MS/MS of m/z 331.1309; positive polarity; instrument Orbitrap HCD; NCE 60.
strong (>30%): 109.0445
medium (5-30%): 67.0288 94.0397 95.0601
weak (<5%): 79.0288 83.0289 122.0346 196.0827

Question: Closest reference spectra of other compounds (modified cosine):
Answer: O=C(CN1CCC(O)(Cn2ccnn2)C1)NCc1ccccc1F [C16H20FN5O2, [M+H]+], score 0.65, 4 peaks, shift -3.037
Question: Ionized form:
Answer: [M+H]+
Question: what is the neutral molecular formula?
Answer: C15H15FN6O2
Question: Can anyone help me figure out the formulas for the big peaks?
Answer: 109.0445 C7H6F+
Question: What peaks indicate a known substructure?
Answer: 109.0445 = fluorobenzyl
Question: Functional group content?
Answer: amide, benzene ring, pyrimidine, aryl fluoride
Question: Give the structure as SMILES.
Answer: c12nnn(CC)c1ncn(CC(=O)NCc1ccc(F)cc1)c2=O
